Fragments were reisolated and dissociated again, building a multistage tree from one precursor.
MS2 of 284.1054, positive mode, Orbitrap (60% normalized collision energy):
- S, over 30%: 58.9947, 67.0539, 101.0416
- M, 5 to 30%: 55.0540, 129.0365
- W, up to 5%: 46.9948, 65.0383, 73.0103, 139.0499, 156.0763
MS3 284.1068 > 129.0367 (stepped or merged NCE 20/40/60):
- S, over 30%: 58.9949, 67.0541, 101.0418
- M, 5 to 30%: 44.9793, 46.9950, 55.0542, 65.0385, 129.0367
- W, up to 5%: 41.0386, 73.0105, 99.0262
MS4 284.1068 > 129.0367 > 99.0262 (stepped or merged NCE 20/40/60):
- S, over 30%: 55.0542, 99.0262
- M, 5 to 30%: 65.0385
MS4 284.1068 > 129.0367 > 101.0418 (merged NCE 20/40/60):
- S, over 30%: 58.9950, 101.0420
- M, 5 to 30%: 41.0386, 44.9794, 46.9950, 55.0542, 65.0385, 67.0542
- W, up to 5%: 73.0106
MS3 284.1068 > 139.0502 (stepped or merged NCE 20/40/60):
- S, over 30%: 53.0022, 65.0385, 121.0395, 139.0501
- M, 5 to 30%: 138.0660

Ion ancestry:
C12H18N3O3S+ -(C6H9N3O2)-> C6H9OS+ -(CH2O)-> C5H7S+
C12H18N3O3S+ -(C6H9N3O2)-> C6H9OS+ -(CO)-> C5H9S+
C12H18N3O3S+ -(C6H11NOS)-> C6H7N2O2+
{"adduct": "[M+H]+", "formula": "C12H17N3O3S", "smiles": "O=C(O)c1cc(CCNC(=O)C2CCSCC2)[nH]n1"}
